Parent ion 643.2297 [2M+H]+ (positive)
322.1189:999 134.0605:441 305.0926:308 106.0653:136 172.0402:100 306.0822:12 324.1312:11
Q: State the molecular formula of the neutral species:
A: C18H15N3O3
Q: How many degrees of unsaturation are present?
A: 13
Q: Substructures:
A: amide; benzene ring
Q: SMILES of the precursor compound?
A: NC(=O)c1ccc(CNC(=O)c2ccc(-c3cnco3)cc2)cc1
Q: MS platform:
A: Bruker timsTOF Pro 2
Q: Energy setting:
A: 20/40/60 eV combined
Q: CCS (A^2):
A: 251.1
